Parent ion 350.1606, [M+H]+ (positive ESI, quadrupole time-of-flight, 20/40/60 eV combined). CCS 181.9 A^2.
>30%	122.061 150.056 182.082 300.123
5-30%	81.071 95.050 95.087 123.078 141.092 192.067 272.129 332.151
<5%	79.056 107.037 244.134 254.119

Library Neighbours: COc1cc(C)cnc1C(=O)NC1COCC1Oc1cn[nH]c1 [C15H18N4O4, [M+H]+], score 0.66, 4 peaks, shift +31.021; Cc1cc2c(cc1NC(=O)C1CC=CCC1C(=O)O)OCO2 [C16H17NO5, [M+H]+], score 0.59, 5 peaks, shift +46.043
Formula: C18H23NO6
Fragments: 332.151 C18H22NO5+, 300.123 C17H18NO4+, 272.129 C16H18NO3+, 182.082 C9H12NO3+, 150.056 C8H8NO2+, 122.061 C7H8NO+, 95.087 C7H11+, 81.071 C6H9+
Neutral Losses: H2O (water) to 332.151
Smiles: COC(=O)c1cc(OC)ccc1NC(=O)CC1(C(=O)O)CCCCC1
